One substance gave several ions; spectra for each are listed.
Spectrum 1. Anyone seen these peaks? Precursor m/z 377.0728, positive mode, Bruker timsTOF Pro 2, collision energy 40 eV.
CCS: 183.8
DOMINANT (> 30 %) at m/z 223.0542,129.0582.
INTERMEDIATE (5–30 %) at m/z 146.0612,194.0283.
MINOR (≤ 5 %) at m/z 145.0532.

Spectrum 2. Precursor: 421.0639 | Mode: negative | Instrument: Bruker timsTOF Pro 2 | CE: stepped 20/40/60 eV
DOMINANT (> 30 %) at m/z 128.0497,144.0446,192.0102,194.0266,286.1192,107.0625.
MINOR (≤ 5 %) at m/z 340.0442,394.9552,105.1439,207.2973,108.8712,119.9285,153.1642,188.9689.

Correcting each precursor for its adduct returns 376.0655 from 377.0728 as [M+H]+; 376.0657 from 421.0639 as [M+HCOO]-.
Which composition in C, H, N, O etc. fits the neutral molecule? C18H17ClN2O3S
What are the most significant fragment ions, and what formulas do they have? from the [M+H]+ precursor, 194.0283 C9H8NO2S+; 146.0612 C9H8NO+; 129.0582 C9H7N+
Structure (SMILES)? CN(C(CO)c1ccc(Cl)cc1)S(=O)(=O)c1cccc2cnccc12
